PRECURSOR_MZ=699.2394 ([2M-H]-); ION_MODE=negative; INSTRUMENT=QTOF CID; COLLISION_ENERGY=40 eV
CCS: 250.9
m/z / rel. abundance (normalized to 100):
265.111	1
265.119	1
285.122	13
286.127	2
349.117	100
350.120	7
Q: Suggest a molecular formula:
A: C18H17F3N2O2
Q: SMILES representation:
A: O=C(O)c1cccc(CNc2ccc3c(c2)CN(CC(F)(F)F)C3)c1
Q: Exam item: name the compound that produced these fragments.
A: 3-({[2-(2,2,2-trifluoroethyl)-2,3-dihydro-1H-isoindol-5-yl]amino}methyl)benzoic acid
